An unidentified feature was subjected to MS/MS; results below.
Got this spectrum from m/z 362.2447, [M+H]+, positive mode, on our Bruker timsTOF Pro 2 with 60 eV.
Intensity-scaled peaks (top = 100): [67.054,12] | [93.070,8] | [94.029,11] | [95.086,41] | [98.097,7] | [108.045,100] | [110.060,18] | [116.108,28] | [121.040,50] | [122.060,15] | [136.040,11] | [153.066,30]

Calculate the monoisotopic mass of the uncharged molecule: 361.2365. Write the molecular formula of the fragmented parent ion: C20H32N3O3+. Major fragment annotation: 121.040 C6H5N2O+, 108.045 C6H6NO+, 95.086 C7H11+. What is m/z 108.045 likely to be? C6H6NO+. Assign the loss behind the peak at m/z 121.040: C14H27NO2. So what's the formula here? C20H31N3O3. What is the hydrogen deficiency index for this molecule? 7. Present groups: amide, tertiary amine, pyridine, morpholine. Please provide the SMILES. Cn1c(C(=O)NCC2(N3CCOC(C)(C)C3)CCCCC2)cccc1=O. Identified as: N-{[1-(2,2-dimethylmorpholin-4-yl)cyclohexyl]methyl}-1-methyl-6-oxo-1,6-dihydropyridine-2-carboxamide.
